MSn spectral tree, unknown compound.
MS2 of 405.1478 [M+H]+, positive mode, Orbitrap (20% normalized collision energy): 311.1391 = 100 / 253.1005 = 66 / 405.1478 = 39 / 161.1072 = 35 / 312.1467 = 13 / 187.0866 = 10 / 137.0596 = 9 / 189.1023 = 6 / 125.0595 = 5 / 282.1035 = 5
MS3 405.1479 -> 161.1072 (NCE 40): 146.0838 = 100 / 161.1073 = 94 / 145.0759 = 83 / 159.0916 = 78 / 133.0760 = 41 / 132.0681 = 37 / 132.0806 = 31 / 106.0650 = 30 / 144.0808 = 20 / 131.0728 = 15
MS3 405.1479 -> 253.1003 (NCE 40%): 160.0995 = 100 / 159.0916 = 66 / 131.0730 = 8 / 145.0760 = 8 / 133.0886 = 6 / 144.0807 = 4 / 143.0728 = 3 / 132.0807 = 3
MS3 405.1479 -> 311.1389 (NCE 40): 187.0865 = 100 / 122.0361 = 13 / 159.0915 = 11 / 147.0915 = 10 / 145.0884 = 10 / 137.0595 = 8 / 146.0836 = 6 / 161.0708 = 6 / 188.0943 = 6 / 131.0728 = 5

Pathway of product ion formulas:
C20H25N2O5S+ -(C10H12O5S)-> C10H13N2+
C20H25N2O5S+ -(C8H8O3)-> C12H17N2O2S+
C20H25N2O5S+ -(C2H6O2S)-> C18H19N2O3+
{"formula": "C20H24N2O5S", "smiles": "CCS(=O)(=O)N1CCCc2cc(NC(=O)COc3ccccc3OC)ccc21", "name": "N-[1-(ethanesulfonyl)-1,2,3,4-tetrahydroquinolin-6-yl]-2-(2-methoxyphenoxy)acetamide"}
